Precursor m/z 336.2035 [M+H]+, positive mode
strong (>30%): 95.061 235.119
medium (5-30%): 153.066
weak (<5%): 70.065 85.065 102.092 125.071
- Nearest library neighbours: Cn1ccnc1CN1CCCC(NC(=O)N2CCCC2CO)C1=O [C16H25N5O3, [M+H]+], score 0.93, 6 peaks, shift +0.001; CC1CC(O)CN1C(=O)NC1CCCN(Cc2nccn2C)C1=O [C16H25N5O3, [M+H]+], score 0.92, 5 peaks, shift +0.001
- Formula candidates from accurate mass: C16H25N5O3 (+1.4 ppm), C14H30N3O4P (-3.5 ppm), C15H30ClN3O3 (-4.0 ppm), C14H24F3N5O (+8.7 ppm), C16H30FNO3S (+9.5 ppm); 17 CHNOPSFCl formulas within 10 ppm
- State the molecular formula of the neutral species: C16H25N5O3
- Which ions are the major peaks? 235.119 C11H15N4O2+; 153.066 C7H9N2O2+; 125.071 C6H9N2O+; 95.061 C5H7N2+; 85.065 C5H9O+
- Which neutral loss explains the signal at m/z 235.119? C5H11NO
- 2D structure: COCC1CCN1C(=O)NC1CCCN(Cc2nccn2C)C1=O
- MS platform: Bruker timsTOF Pro 2
- CE: 40 eV
- CCS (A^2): 177.5
